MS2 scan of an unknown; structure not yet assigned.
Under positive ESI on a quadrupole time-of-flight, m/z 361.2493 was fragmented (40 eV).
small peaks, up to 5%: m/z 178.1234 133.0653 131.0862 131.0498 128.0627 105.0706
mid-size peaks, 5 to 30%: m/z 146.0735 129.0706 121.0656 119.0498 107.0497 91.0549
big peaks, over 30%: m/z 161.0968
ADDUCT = [M+H]+
FORMULA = C21H32N2O3
SMILES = COc1ccc(C(NC(=O)NC2CCC(OC(C)C)CC2)C2CC2)cc1
